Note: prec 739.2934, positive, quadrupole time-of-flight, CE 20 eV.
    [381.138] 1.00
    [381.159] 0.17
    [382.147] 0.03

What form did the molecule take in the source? [2M+Na]+
What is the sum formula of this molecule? C17H21F3N2O3
